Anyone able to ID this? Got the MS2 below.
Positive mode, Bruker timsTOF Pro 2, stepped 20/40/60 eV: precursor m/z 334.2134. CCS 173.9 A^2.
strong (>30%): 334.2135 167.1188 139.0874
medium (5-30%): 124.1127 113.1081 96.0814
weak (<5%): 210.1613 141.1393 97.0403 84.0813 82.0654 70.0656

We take [M+H]+, so the intact neutral weighs 334.2134 - 1.0073 = 333.2061 Da.
Got 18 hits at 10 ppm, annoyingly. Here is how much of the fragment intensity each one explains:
C11H27N9OS +0.6 ppm, 100%
C15H28FN3O4 -0.8 ppm, 100%
C18H27N3O3 +2.6 ppm, 100%
C13H28ClN7O +5.2 ppm, 100%
C12H28N7O2P +5.7 ppm, 100%
Coverage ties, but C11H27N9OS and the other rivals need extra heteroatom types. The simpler C18H27N3O3 is right (+2.6 ppm; RDBE 7).
Fragment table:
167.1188 C9H15N2O+, loss of C9H13NO2
141.1393 C8H17N2+, loss of C10H11NO3
139.0874 C7H11N2O+, loss of C11H17NO2
124.1127 C8H14N+, loss of C10H14N2O3
113.1081 C6H13N2+, loss of C12H15NO3
96.0814 C6H10N+, loss of C12H18N2O3
82.0654 C5H8N+, loss of C13H20N2O3
Pieces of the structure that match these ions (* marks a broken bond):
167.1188 *C(=O)N1CCC(N2CCCC2)C1
141.1393 *N1CCC(N2CCCC2)C1
139.0874 *CCNC(=O)N1CCC(*)C1
124.1127 *CCC(C*)N1CCCC1
We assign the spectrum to N-[2-(4-methoxyphenoxy)ethyl]-[1,3'-bipyrrolidine]-1'-carboxamide, formula C18H27N3O3, SMILES COc1ccc(OCCNC(=O)N2CCC(N3CCCC3)C2)cc1.
